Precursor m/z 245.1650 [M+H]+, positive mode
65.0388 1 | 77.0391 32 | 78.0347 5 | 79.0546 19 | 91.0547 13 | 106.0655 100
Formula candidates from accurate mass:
C15H20N2O (+0.7 ppm), C13H25O2P (-6.1 ppm), C14H25ClO (-6.8 ppm); 6 CHNOPSFCl formulas within 10 ppm
Molecular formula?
C15H20N2O
Annotated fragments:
106.0655 C7H8N+; 91.0547 C7H7+; 79.0546 C6H7+; 78.0347 C5H4N+; 77.0391 C6H5+
Connectivity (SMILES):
O=C1CN(CCCC2CC2)Cc2ccccc2N1
Instrument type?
Bruker timsTOF Pro 2
Which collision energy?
60 eV
CCS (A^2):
155.4
